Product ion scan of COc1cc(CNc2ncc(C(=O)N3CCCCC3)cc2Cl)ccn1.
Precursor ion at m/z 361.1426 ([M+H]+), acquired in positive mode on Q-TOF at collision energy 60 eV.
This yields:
276.054[14] = C13H11ClN3O2+; 262.039[8] = C12H9ClN3O2+; 155.001[9] = C6H4ClN2O+; 137.071[32] = C7H9N2O+; 123.067[100]; 122.060[14] = C7H8NO+; 111.995[8] = C5H3ClN+; 110.061[16] = C6H8NO+; 108.045[7] = C6H6NO+; 94.066[37] = C6H8N+
93.058[9] = C6H7N+; 92.050[16] = C6H6N+; 91.042[31] = C6H5N+; 80.050[25] = C5H6N+; 78.034[10] = C5H4N+; 77.039[10] = C6H5+
